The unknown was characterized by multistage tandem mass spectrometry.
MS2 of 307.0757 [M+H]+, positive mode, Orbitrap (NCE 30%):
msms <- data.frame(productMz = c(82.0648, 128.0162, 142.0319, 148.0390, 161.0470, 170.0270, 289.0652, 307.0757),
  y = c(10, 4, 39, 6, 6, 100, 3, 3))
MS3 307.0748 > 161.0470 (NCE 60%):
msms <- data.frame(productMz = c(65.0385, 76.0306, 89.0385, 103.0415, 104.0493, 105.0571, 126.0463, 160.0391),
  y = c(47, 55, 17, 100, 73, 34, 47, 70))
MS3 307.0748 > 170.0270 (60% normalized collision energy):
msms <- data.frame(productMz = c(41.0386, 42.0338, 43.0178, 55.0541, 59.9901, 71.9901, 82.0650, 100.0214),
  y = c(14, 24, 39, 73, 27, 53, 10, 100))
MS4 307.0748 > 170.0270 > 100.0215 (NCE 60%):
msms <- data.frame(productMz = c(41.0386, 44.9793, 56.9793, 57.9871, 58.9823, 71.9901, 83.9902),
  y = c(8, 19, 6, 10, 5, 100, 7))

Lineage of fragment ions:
C14H15N2O4S+ -(C5H8NO2S)-> C9H7NO2+
C14H15N2O4S+ -(C7H7NO2)-> C7H8NO2S+ -(C3H2O2)-> C4H6NS+
Top-ranked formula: C14H14N2O4S. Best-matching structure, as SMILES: Cc1nc(SCC(=O)Nc2ccc3c(c2)OCO3)oc1C. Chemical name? N-(1,3-benzodioxol-5-yl)-2-[(4,5-dimethyl-1,3-oxazol-2-yl)sulfanyl]acetamide.
